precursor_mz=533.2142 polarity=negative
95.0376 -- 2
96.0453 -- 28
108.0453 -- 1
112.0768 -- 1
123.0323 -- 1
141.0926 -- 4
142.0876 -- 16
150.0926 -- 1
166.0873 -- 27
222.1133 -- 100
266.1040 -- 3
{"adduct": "[2M-H]-", "formula": "C13H17NO5", "precursor_ion": "C26H33N2O10-", "smiles": "CC1(C(=O)NCc2ccc(C(=O)O)o2)CCCOC1", "instrument": "Bruker timsTOF Pro 2", "collision_energy": "60 eV", "ccs": "226.6"}
